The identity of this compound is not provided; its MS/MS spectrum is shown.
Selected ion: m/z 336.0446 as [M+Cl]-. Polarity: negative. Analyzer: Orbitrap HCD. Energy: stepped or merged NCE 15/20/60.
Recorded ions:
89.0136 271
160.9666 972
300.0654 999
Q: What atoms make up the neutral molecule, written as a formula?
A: C13H17Cl2N3O
Q: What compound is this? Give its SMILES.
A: O=C(Nc1cc(Cl)nc(Cl)c1)NC1CCCCCC1
Q: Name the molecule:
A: N-cycloheptyl-N'-(2,6-dichloro-4-pyridinyl)urea
